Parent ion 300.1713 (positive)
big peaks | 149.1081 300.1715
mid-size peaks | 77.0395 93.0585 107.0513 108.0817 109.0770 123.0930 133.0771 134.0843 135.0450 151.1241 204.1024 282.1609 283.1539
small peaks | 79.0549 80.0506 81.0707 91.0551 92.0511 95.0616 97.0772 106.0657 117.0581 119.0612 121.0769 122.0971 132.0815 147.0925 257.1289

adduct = [M+H]+
candidate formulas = C11H27Cl2N5 (-1.1 ppm), C8H23FN7O2P (+1.8 ppm), C17H21N3O2 (+2.2 ppm); 22 CHNOPSFCl formulas within 10 ppm
formula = C17H21N3O2
fragments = 282.1609 C17H20N3O+, 204.1024 C12H14NO2+, 149.1081 C9H13N2+, 135.0450 C8H7O2+, 109.0770 C6H9N2+, 108.0817 C7H10N+, 107.0513 C7H7O+, 93.0585 C6H7N+
rdbe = 9
groups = carboxylic acid; tertiary amine; benzene ring; pyrrolidine; pyrazole
name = 4-{[2-(3,5-dimethyl-1H-pyrazol-4-yl)pyrrolidin-1-yl]methyl}benzoic acid
smiles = Cc1n[nH]c(C)c1C1CCCN1Cc1ccc(C(=O)O)cc1
instrument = Bruker timsTOF Pro 2
collision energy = stepped 20/40/60 eV
ccs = 175.2
